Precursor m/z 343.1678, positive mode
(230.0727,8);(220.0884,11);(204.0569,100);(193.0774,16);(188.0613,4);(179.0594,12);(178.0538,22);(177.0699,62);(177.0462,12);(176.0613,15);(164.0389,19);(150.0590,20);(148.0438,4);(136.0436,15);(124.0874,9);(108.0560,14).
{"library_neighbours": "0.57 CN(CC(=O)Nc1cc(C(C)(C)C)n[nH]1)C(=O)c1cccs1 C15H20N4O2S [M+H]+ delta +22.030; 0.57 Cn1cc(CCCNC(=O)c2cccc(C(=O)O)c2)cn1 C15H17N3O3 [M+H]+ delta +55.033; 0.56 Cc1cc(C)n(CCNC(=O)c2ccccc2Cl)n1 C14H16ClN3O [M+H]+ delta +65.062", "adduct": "[M+H]+", "candidate_formulas": "C17H19FN6O (+0.3 ppm), C17H27FN2S2 (+1.6 ppm), C12H19F5N6 (+4.1 ppm), C15H31ClO4S (-7.7 ppm), C14H29ClFN2O2P (-9.9 ppm); 55 CHNOPSFCl formulas within 10 ppm", "formula": "C17H19FN6O", "smiles": "COc1cc2c(N3CCN(c4cc(C)[nH]n4)CC3)ncnc2cc1F", "name": "7-fluoro-6-methoxy-4-[4-(5-methyl-1H-pyrazol-3-yl)piperazin-1-yl]quinazoline", "instrument": "Bruker timsTOF Pro 2", "collision_energy": "60 eV", "ccs": "182.6"}
